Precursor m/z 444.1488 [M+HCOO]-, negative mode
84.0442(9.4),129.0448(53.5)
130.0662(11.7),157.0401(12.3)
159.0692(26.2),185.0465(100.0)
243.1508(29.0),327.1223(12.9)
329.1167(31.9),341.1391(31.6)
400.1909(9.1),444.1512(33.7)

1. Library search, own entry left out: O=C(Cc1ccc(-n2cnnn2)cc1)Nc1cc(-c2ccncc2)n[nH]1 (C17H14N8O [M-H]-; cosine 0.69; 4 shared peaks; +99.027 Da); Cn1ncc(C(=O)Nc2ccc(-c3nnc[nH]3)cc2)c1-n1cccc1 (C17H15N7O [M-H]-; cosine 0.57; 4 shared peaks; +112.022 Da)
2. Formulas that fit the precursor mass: C20H19F2N5O2 (-0.2 ppm), C14H25Cl2F2N7 (-2.7 ppm), C14H21F4N5O4 (-5.9 ppm); 114 CHNOPSFCl formulas within 10 ppm
3. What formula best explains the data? C20H19F2N5O2
4. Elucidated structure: CC(NCc1nnc2n(C)c(=O)c3ccccc3n12)c1cccc(OC(F)F)c1
5. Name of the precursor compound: 1-[({1-[3-(difluoromethoxy)phenyl]ethyl}amino)methyl]-4-methyl-4H,5H-[1,2,4]triazolo[4,3-a]quinazolin-5-one
6. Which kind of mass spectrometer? Bruker timsTOF Pro 2
7. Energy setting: 20/40/60 eV combined
8. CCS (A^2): 195.3
